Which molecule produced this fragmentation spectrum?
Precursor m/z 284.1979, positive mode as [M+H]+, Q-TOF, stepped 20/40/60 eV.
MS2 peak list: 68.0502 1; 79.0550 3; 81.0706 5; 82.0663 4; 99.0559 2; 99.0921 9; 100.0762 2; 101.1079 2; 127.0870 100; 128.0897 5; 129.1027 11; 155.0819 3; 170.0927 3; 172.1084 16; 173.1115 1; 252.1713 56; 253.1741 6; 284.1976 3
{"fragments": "252.1713 C13H22N3O2+, 172.1084 C7H14N3O2+, 155.0819 C7H11N2O2+, 129.1027 C6H13N2O+, 127.0870 C6H11N2O+, 99.0921 C5H11N2+, 82.0663 C5H8N+, 81.0706 C6H9+", "neutral_losses": "CH4O (methanol) to 252.1713", "formula": "C14H25N3O3", "smiles": "CCN1CCN(C(=O)NC(C)C2(OC)CCC2)CC1=O", "name": "4-ethyl-N-[1-(1-methoxycyclobutyl)ethyl]-3-oxopiperazine-1-carboxamide"}
